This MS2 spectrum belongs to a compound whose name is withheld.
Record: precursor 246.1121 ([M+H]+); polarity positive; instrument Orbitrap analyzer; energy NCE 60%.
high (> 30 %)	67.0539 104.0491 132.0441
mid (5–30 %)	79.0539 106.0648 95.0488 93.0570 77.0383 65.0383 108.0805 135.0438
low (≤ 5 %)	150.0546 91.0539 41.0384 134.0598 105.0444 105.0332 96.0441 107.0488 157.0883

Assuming [M+H]+, subtracting the adduct gives 246.1121 - 1.0073 = 245.1048 Da for the neutral.
Against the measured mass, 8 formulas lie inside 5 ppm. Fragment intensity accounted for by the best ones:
C12H17F2NS -0.6 ppm, 73%
C14H15NO3 -1.5 ppm, 99%
C8H16N5O2P +2.7 ppm, 87%
C7H15N7OS -4.3 ppm, 81%
C7H12FN7O2 +4.8 ppm, 100%
Tied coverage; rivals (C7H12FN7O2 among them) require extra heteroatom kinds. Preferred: C14H15NO3, -1.5 ppm, RDBE 8.
Formulas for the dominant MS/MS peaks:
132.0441 C8H6NO+, loss of C6H10O2
106.0648 C7H8N+, loss of C7H8O3
104.0491 C7H6N+, loss of C7H10O3
95.0488 C6H7O+, loss of C8H9NO2
93.0570 C6H7N+, loss of C8H9O3
79.0539 C6H7+, loss of C8H9NO3
67.0539 C5H7+, loss of C9H9NO3
Observed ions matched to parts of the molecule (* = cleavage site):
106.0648 *Nc1ccc(C)c(*)c1
104.0491 *Nc1ccc(C)c(*)c1
95.0488 *C(=O)C1CC=CC1
67.0539 *C1CC=CC1
Formula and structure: C14H15NO3; Cc1ccc(NC(=O)C2CC=CC2)cc1C(=O)O
